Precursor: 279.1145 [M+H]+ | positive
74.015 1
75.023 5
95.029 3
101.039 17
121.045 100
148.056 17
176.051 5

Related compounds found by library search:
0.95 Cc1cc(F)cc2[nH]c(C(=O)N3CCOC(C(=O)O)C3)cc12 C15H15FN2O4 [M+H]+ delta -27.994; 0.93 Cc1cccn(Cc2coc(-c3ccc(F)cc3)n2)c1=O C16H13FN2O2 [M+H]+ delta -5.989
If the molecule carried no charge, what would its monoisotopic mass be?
278.1067
Which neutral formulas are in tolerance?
C15H19O3P (+0.2 ppm), C14H15FN2O3 (+2.0 ppm), C8H17F3N2O5 (-6.2 ppm), C22H14 (-8.4 ppm); 29 CHNOPSFCl formulas within 10 ppm
Formula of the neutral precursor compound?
C14H15FN2O3
Main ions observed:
176.051 C10H7FNO+; 148.056 C9H7FN+
Structure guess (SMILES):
Fc1cc(C)c2cc(C(=O)NCC(C)C(=O)O)[nH]c2c1
Instrument:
Bruker timsTOF Pro 2
Energy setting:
60 eV
CCS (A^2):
164.4
